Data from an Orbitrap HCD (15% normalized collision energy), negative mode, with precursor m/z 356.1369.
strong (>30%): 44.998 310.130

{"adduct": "[M+HCOO]-", "formula": "C16H17N5O2", "fragments": "310.130 C16H16N5O2-", "smiles": "COc1ccc(CNC(=O)NCc2nnc3ccccn23)cc1"}
